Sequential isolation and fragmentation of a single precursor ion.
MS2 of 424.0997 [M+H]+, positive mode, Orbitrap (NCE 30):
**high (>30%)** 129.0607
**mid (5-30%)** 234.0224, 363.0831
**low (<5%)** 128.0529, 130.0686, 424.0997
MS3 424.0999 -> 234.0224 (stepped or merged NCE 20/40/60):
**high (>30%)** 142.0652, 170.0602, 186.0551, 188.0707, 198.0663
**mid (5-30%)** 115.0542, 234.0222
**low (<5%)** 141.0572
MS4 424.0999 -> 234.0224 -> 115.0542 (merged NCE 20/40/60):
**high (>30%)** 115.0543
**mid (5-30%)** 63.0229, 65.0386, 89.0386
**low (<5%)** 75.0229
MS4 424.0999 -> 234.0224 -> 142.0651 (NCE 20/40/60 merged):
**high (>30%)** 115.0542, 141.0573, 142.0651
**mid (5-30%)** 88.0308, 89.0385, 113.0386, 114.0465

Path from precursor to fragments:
C18H22N3O5S2+ -(C7H14N2O2S)-> C11H8NO3S+ -(CO3S)-> C10H8N+
Which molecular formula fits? C18H21N3O5S2. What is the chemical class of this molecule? Ethers. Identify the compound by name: Prinomastat. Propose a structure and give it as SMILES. CC1(C)SCCN(S(=O)(=O)c2ccc(Oc3ccncc3)cc2)C1C(=O)NO.
